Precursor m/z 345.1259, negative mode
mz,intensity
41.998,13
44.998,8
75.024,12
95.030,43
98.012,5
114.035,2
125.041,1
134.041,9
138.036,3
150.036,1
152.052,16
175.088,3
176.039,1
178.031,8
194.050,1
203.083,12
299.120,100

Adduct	[M+HCOO]-
Neutral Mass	300.1274
Formula	C17H17FN2O2
Precursor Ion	C18H18FN2O4-
Fragments	299.120 C17H16FN2O2-; 152.052 C8H7FNO-; 95.030 C6H4F-; 75.024 C6H3-; 41.998 CNO-
Groups	amide, benzene ring, aryl fluoride
Smiles	CC(NC(=O)CNC(=O)c1cccc(F)c1)c1ccccc1
Instrument	Orbitrap ID-X, MSn scans merged into one pseudo-MS2
Collision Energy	NCE 15/20/40/60 merged
